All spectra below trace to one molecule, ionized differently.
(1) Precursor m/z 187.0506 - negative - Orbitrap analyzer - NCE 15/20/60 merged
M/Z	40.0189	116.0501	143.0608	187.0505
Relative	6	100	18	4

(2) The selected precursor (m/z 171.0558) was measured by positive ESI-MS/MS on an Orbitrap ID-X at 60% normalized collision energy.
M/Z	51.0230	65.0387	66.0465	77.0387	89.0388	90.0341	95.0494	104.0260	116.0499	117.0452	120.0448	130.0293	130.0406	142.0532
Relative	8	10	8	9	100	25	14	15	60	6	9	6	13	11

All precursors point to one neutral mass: 188.0579 from 187.0506 as [M-H]-; 188.0591 from 171.0558 as [M+H-H2O]+.
formula	C10H8N2O2
fragments	from the [M+H-H2O]+ precursor, 142.0532 C9H6N2+; 104.0260 C7H4O+; 95.0494 C6H7O+; 89.0388 C7H5+; 77.0387 C6H5+
smiles	O=C(O)c1ccccc1-n1cccn1
name	2-(1H-pyrazol-1-yl)benzoic acid
